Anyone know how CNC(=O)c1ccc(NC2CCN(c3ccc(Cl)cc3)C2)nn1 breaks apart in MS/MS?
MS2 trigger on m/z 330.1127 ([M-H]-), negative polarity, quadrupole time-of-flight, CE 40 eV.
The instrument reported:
High, above 30% of base peak: [93.0461 94.0414 [C4H4N3-] 118.0408 [C6H4N3-] 126.0112 [C6H5ClN-] 134.0720 [C7H8N3-] 151.0626 [C6H7N4O-]]
Mid, 5-30%: [107.0622 140.0275 [C7H7ClN-] 150.0674 [C7H8N3O-] 162.0665 [C8H8N3O-] 191.0943 [C9H11N4O-] 192.0332 220.0643 273.0929 [C14H14ClN4-]]
Low, below 5%: [81.0467 [C4H5N2-] 132.0572 [C7H6N3-] 152.0266 [C8H7ClN-] 246.0791 271.0759 [C14H12ClN4-] 330.1131 [C16H17ClN5O-]]
Ion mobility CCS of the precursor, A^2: 186.1
